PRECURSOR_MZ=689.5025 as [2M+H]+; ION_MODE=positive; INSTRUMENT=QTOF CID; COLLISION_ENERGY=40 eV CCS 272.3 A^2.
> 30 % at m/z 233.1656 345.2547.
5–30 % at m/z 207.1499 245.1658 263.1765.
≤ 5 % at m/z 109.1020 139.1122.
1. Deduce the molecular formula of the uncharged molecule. C21H32N2O2
2. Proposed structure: CCC(C)NC(=O)c1cccc(CNC2CCOC3(CCCC3)C2)c1
3. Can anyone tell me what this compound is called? N-(butan-2-yl)-3-[({6-oxaspiro[4.5]decan-9-yl}amino)methyl]benzamide
